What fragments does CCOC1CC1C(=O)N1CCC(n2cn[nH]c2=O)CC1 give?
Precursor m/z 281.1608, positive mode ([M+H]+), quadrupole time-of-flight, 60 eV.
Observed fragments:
80.0496 <10>; 82.0544 <3>; 82.0655 <21>; 84.0813 <44>; 85.0287 <100>; 87.0317 <2>; 96.0447 <12>; 105.0687 <3>; 120.0773 <2>; 120.0824 <3>; 122.0963 <3>; 124.0491 <6>; 152.0811 <2>; 169.1111 <4>
